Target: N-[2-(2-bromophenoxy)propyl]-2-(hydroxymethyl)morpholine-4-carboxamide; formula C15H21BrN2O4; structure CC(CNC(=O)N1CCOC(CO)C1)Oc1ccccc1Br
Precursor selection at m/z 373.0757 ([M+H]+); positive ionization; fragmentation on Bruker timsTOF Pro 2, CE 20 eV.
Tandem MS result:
MZ         Int. (%)   Ion
--------------------------------
100.077    3          C5H10NO+
118.087    50         C5H12NO2+
144.066    21         C6H10NO3+
201.124    100        C9H17N2O3+
230.019    5          C9H13BrNO+
373.076    71         C15H22BrN2O4+
CCS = 173.8
